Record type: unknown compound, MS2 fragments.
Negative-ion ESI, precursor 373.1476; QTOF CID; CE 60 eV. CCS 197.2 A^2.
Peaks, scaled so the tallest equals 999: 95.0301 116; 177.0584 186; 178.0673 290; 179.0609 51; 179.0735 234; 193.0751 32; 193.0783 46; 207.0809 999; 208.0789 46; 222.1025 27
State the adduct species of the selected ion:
[M-H]-
Formula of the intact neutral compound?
C22H19FN4O
Groups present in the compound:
amide; benzene ring; pyridine; pyrazole; aryl fluoride
Which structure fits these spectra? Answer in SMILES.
Cc1nn(C)c2nc(-c3ccccc3)cc(C(=O)NCc3ccc(F)cc3)c12
